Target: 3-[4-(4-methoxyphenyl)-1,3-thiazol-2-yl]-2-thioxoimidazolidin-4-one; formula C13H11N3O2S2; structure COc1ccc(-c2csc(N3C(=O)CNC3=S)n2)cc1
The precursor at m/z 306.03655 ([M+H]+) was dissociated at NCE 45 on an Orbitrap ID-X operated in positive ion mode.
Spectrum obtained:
         m/z         Int.          ion
    46.99483            4        CH3S+
   150.01308            4
   160.03896            3
   164.02879           11
   165.03655            5
   205.04295           14   C10H9N2OS+
   206.05061            4  C10H10N2OS+
   219.05858           16  C11H11N2OS+
   224.01972            8
   232.05383          100  C11H10N3OS+
   237.01516            7
   251.03070            8 C11H11N2OS2+
   264.02593            6 C11H10N3OS2+
   279.02577            4 C12H11N2O2S2+
   291.01345            4 C12H9N3O2S2+
   306.03650           25 C13H12N3O2S2+
